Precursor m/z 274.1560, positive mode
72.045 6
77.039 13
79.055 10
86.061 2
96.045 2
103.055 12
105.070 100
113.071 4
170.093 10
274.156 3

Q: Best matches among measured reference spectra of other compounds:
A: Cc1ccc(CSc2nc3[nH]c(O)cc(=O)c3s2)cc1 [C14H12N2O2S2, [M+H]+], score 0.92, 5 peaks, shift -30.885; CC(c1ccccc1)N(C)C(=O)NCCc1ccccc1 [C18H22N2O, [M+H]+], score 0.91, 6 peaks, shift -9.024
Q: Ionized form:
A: [M+H]+
Q: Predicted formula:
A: C15H19N3O2
Q: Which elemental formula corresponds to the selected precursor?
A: C15H20N3O2+
Q: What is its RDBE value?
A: 8
Q: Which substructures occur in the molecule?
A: urea; benzene ring
Q: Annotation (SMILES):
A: Cc1noc(C)c1NC(=O)N(C)C(C)c1ccccc1
Q: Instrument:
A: Bruker timsTOF Pro 2
Q: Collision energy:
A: 20/40/60 eV combined
Q: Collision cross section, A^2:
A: 160.6
